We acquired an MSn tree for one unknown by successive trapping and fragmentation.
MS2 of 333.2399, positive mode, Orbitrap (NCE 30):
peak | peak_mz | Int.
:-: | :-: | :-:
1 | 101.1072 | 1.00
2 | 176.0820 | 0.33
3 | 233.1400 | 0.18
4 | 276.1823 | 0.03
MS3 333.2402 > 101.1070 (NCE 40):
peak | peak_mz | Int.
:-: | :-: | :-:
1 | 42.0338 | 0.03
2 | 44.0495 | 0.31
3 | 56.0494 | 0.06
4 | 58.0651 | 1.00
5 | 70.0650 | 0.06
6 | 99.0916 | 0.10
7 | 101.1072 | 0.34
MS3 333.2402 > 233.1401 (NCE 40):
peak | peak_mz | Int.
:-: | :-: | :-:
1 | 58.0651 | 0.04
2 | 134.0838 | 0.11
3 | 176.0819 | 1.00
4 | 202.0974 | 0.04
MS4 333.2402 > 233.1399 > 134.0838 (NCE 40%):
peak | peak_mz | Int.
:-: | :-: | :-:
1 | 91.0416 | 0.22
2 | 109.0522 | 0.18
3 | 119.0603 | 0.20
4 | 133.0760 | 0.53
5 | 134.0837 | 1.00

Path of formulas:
C17H29N6O+ -(C12H16N4O)-> C5H13N2+
C17H29N6O+ -(C5H12N2)-> C12H17N4O+ -(C4H7N2O)-> C8H10N2+
{"adduct": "[M+H]+", "formula": "C17H28N6O", "smiles": "CN1CCN(C(=O)NCc2ccnc(N3CCN(C)CC3)c2)CC1"}
